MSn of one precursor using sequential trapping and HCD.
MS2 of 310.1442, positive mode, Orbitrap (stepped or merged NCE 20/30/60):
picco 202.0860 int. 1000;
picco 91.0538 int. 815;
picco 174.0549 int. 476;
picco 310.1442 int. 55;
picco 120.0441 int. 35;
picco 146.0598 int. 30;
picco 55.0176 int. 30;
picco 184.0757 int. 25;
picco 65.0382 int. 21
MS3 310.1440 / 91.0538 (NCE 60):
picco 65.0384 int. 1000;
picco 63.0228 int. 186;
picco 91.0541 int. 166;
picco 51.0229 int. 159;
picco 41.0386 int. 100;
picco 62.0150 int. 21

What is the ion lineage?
C19H20NO3+, minus C12H13NO3 gives C7H7+
Q: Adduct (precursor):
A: [M+H]+
Q: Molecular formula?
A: C19H19NO3
Q: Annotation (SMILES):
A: O=c1c(CCCOCc2ccccc2)c(O)[nH]c2ccccc12
